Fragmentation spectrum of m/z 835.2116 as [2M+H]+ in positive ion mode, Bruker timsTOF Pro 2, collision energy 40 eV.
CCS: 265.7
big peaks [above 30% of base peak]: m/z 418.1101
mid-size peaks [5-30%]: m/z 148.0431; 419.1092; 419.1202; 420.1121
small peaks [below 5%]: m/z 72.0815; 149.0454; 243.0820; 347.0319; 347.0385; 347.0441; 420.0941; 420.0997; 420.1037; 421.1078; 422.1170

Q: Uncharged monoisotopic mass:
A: 417.1028
Q: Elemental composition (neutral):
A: C16H23N3O6S2
Q: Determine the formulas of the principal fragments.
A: 418.1101 C16H24N3O6S2+; 148.0431 C5H10NO2S+
Q: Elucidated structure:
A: c1cc(O)c(NC(=O)C2CCCN2S(C)(=O)=O)cc1S(=O)(=O)N1CCCC1
